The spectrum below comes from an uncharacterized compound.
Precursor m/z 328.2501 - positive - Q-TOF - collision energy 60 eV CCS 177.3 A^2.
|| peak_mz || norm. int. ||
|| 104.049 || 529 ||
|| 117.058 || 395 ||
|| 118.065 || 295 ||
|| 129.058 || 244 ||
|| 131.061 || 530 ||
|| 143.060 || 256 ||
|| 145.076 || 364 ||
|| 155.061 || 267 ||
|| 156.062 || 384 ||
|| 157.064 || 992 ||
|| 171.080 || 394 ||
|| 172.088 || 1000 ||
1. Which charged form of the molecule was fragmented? [M+H]+
2. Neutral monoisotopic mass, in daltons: 327.2423
3. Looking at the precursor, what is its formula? C19H30N5+
4. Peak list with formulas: 172.088 C10H10N3+; 171.080 C10H9N3+; 157.064 C9H7N3+
5. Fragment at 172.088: C10H10N3+
6. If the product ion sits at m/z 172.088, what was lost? C9H20N2
7. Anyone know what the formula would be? C19H29N5
8. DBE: 8
9. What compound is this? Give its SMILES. CN(C)C1(CNCc2cn(C)nc2-c2ccncc2)CCCCC1
10. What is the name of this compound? N,N-dimethyl-1-[({[1-methyl-3-(pyridin-4-yl)-1H-pyrazol-4-yl]methyl}amino)methyl]cyclohexan-1-amine
